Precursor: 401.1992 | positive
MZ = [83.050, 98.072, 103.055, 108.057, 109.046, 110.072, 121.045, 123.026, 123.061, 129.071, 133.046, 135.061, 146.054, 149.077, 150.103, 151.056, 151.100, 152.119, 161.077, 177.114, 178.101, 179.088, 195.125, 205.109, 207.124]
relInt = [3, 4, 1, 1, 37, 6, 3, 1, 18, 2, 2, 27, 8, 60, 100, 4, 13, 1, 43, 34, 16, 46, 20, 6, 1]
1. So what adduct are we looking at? [M+H]+
2. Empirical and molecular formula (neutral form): C21H25FN4O3
3. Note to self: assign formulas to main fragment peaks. 179.088 C11H12FO+; 178.101 C11H13FN+; 161.077 C11H10F+; 151.056 C9H8FO+; 149.077 C10H10F+; 135.061 C9H8F+; 123.061 C8H8F+; 109.046 C7H6F+
4. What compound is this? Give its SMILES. Cn1ccc(N2CCCC(NC(=O)C3(c4cccc(F)c4)CCOCC3)C2=O)n1
5. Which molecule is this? 4-(3-fluorophenyl)-N-[1-(1-methyl-1H-pyrazol-3-yl)-2-oxopiperidin-3-yl]oxane-4-carboxamide
6. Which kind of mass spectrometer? Bruker timsTOF Pro 2
7. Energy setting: 40 eV
8. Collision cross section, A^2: 192.9
